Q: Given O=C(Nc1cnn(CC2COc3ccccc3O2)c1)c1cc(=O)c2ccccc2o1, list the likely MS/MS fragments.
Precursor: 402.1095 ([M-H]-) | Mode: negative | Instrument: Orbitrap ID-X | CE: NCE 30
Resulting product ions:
Large (> 30 %) | 145.029, 108.020 [C4H2N3O-]
Medium (5–30 %) | 109.029 [C6H5O2-], 402.110 [C22H16N3O5-]
Small (≤ 5 %) | 256.072 [C13H10N3O3-]
